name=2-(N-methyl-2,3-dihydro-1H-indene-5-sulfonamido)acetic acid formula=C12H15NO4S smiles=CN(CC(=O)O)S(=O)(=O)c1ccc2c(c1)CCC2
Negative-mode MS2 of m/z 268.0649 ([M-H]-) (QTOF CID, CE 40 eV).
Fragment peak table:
63.9629 0.075, 117.0710 0.462, 133.0661 0.083, 181.0328 1.000, 210.0595 0.076
CCS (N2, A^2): 163.5
